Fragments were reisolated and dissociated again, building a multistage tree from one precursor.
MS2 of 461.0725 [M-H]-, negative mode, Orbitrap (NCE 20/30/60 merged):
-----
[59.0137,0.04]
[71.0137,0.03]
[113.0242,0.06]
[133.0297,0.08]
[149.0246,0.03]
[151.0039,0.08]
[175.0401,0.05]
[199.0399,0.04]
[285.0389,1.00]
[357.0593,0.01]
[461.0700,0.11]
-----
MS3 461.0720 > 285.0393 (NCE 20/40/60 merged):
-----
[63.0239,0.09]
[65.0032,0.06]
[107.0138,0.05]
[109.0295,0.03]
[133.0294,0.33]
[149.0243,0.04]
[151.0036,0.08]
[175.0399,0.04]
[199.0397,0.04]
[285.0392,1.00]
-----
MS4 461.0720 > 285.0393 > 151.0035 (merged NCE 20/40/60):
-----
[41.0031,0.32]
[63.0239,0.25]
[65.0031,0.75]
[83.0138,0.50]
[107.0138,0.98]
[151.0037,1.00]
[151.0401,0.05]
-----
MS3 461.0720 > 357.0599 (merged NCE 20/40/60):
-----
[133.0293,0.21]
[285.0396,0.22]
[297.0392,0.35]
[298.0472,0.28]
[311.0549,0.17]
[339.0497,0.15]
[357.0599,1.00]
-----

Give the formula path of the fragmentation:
C21H17O12- -(C6H8O6)-> C15H9O6-
C21H17O12- -(C3H4O4)-> C18H13O8-
Proposed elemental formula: C21H18O12. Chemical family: Phenylpropanoids and polyketides > Flavonoids > Flavonoid glycosides. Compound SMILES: c1c(-c2ccc(O)c(O)c2)oc2cc(OC3OC(C(=O)O)C(O)C(O)C3O)cc(O)c2c1=O. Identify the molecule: Luteolin-7-glucuronide.
